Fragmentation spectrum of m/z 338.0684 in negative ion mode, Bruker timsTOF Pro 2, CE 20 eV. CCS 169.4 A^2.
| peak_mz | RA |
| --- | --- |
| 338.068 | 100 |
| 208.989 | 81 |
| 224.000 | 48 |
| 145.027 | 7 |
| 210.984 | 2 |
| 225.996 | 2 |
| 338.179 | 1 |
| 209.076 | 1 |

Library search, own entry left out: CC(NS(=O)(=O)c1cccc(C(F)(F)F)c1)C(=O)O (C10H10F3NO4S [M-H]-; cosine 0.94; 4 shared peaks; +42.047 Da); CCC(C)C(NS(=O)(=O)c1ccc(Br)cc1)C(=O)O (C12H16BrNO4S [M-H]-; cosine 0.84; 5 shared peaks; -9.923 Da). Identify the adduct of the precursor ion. [M-H]-. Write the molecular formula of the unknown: C13H16F3NO4S. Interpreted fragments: 224.000 C7H5F3NO2S-, 208.989 C7H4F3O2S-, 145.027 C7H4F3-. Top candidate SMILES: CC(C)CC(NS(=O)(=O)c1cccc(C(F)(F)F)c1)C(=O)O.
